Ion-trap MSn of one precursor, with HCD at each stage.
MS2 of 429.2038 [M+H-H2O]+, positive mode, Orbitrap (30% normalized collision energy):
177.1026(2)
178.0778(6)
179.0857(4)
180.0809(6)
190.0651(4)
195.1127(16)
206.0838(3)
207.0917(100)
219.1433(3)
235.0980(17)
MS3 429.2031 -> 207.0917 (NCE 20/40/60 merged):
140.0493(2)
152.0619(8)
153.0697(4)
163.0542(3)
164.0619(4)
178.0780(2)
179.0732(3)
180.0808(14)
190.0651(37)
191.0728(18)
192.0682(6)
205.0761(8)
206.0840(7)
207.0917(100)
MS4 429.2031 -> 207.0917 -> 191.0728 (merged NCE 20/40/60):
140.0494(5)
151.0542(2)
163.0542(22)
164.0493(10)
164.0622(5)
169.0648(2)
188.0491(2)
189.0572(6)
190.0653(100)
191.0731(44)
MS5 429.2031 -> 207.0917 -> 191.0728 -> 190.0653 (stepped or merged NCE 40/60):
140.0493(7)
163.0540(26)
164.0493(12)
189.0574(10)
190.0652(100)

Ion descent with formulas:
C24H25N6O2+ -(C10H14N4O2)-> C14H11N2+ -(H2N)-> C14H9N+ -(H)-> C14H8N+
formula	C24H26N6O3
class	Biphenyls and derivatives
smiles	CCCc1nc(C(C)(C)O)c(C(=O)O)n1Cc1ccc(-c2ccccc2-c2nn[nH]n2)cc1
name	Olmesartan
